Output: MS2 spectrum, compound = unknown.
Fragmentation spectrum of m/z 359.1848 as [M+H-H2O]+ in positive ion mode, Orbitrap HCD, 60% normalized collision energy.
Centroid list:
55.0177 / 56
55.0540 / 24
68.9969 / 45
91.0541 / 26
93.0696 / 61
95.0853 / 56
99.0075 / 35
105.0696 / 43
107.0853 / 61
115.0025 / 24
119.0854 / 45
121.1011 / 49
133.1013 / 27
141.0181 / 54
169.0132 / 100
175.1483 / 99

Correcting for [M+H-H2O]+, the parent compound comes out at 359.1848 + 17.0033 = 376.1881 Da.
Of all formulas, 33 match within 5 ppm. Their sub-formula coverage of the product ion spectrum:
C19H30F2O3S -0.8 ppm, 100%
C21H28O6 -1.3 ppm, 100%
C15H29N4O5P +1.4 ppm, 88%
C14H28N6O4S -3.2 ppm, 90%
C18H29FO7 -4.4 ppm, 100%
Coverage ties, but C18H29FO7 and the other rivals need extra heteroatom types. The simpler C21H28O6 is right (-1.3 ppm; RDBE 8).
Which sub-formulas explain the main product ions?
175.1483 C13H19+, loss of C8H8O5
169.0132 C7H5O5+, loss of C14H22
141.0181 C6H5O4+, loss of C15H22O
107.0853 C8H11+, loss of C13H16O5
95.0853 C7H11+, loss of C14H16O5
93.0696 C7H9+, loss of C14H18O5
55.0177 C3H3O+, loss of C18H24O4
Pretty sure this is CC12CCC3C(C)(C)C(O)CCC3(C)C1Cc1c(oc(C(=O)O)cc1=O)O2 - formula checks out as C21H28O6.
Closely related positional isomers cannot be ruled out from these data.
